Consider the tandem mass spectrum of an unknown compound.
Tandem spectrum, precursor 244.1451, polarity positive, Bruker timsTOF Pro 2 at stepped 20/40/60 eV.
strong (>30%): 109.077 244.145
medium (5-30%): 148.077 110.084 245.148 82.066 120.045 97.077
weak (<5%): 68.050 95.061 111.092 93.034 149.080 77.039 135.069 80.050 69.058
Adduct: [M+H]+
Formula: C14H17N3O
Smiles: Cn1cc(CN2CCOc3ccccc32)c(C)n1
